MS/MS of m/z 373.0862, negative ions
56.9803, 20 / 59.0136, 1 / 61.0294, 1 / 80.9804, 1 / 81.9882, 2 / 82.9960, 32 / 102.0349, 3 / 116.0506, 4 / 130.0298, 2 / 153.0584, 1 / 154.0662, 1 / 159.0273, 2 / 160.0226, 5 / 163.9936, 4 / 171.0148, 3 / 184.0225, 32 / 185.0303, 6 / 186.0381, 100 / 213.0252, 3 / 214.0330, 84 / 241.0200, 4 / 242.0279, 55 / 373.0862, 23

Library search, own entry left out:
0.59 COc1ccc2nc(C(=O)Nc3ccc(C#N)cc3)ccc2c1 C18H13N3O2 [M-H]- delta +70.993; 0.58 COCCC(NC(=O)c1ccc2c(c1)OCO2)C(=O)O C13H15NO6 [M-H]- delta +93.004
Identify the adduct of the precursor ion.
[M-H]-
Best-fit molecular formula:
C18H18N2O5S
Write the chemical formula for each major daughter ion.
242.0279 C13H8NO2S-, 241.0200 C13H7NO2S-, 214.0330 C12H8NOS-, 213.0252 C12H7NOS-, 163.9936 C8H4O2S-, 116.0506 C8H6N-, 102.0349 C7H4N-, 82.9960 C4H3S-
Neutral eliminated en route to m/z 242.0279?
C5H9NO3
Give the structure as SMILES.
O=C(C1=C(O)C(=O)N(CCOCCO)C1c1ccccn1)c1cccs1
Instrument:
Orbitrap ID-X, MSn scans merged into one pseudo-MS2
Energy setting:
stepped or merged NCE 20/40/45/60
